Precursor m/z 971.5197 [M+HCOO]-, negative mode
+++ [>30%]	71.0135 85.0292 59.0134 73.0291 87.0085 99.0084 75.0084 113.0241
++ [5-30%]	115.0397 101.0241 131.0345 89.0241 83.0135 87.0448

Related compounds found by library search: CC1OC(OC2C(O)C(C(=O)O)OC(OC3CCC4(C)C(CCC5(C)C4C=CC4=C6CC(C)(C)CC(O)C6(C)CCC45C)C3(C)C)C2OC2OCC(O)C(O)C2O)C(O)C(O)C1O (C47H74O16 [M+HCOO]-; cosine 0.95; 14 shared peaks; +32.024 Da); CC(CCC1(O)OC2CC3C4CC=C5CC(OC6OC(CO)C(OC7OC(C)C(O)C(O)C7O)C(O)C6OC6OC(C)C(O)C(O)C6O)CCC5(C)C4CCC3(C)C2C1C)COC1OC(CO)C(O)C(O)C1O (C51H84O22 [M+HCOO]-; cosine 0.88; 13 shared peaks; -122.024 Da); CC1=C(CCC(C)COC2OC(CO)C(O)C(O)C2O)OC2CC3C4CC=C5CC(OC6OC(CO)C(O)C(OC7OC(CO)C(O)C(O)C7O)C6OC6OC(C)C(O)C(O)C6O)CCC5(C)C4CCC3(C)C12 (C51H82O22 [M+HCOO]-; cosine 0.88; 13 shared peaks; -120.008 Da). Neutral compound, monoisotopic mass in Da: 926.5239. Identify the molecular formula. C48H78O17. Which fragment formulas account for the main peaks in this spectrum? 85.0292 C4H5O2-, 71.0135 C3H3O2-, 59.0134 C2H3O2-. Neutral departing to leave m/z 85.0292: C45H74O17. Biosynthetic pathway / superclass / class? Terpenoids; Triterpenoids. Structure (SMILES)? CC1OC(OC2C(OC3C(OC4CCC5(C)C(CCC6(C)C5CC=C5C7CC(C)(C)CC(O)C7(C)CCC56C)C4(C)C)OC(C(=O)O)C(O)C3O)OC(CO)C(O)C2O)C(O)C(O)C1O. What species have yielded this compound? Pueraria montana, Abrus precatorius. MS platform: Orbitrap ID-X. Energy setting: stepped or merged NCE 15/20/60.
